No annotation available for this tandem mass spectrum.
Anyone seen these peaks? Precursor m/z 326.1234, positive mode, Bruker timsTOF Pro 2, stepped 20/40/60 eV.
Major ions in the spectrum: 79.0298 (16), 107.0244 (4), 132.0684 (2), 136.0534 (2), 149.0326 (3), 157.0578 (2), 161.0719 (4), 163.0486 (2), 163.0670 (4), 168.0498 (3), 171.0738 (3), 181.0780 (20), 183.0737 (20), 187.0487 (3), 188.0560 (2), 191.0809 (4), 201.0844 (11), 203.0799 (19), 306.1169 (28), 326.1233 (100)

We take [M+H]+, so the intact neutral weighs 326.1234 - 1.0073 = 325.1161 Da.
Elemental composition C14H14F3N5O (+3.3 ppm, RDBE 9), picked from 44 formulas within 10 ppm.
Product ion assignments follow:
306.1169 C14H14F2N5O+, loss of hydrogen fluoride (FH)
203.0799 C9H10F3N2+, loss of C5H5N3O
191.0809 C8H10F3N2+, loss of C6H5N3O
163.0670 C9H8FN2+, loss of C5H7F2N3O
161.0719 C9H9N2O+, loss of C5H6F3N3
149.0326 C5H4F3N2+, loss of C9H11N3O
107.0244 C5H3N2O+, loss of C9H12F3N3
Confirmed: O=C(c1cnccn1)N1CCCC(c2ncc(C(F)(F)F)[nH]2)C1 (C14H14F3N5O).
